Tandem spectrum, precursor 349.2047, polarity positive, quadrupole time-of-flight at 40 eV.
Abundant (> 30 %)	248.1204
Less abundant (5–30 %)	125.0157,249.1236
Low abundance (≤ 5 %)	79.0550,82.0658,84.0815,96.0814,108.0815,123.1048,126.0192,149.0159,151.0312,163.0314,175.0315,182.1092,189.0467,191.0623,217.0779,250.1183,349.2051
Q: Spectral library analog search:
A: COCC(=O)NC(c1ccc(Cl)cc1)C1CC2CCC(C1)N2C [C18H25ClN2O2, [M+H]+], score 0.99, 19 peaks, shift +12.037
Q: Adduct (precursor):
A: [M+H]+
Q: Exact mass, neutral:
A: 348.1968
Q: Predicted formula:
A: C20H29ClN2O
Q: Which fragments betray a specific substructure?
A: 125.0157 = chlorobenzyl
Q: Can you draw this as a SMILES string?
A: CC(C)CC(=O)NC(c1ccc(Cl)cc1)C1CC2CCC(C1)N2C
